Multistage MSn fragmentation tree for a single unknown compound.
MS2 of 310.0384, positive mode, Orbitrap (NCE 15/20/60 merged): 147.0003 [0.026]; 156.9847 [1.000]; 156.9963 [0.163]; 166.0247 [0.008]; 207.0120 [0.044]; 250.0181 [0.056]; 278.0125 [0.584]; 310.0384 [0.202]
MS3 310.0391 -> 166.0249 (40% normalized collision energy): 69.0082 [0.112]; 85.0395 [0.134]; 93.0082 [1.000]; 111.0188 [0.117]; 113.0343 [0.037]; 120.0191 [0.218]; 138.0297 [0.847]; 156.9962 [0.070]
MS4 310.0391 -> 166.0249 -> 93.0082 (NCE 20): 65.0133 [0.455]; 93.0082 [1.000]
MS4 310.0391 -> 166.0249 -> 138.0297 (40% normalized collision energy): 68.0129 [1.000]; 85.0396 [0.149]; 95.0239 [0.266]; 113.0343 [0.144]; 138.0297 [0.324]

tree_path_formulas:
C13H10ClFN3O3+ -(C7H6ClF)-> C6H4N3O3+ -(C2H3NO2)-> C4HN2O+
C13H10ClFN3O3+ -(C7H6ClF)-> C6H4N3O3+ -(CO)-> C5H4N3O2+
{"adduct": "[M+H]+", "formula": "C13H9ClFN3O3", "smiles": "c1c(Cl)ccc(F)c1C(=O)Nc1nccnc1C(=O)OC", "name": "methyl 3-(5-chloro-2-fluorobenzamido)pyrazine-2-carboxylate"}
